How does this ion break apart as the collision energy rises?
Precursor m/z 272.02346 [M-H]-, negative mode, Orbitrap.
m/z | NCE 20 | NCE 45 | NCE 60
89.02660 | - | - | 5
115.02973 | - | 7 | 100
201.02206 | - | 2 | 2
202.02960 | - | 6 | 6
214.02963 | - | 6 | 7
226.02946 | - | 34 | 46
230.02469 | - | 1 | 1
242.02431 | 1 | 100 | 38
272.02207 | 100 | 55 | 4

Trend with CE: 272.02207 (C13H7ClN3O2-) dominant early, 115.02973 (C7H3N2-) dominant late.
- Key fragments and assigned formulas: 242.02431 C13H7ClN2O-, 226.02946 C13H7ClN2-, 115.02973 C7H3N2-
- Which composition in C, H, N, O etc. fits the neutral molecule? C13H8ClN3O2
- Structure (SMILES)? O=[N+]([O-])c1ccc2nc(-c3ccc(Cl)cc3)[nH]c2c1
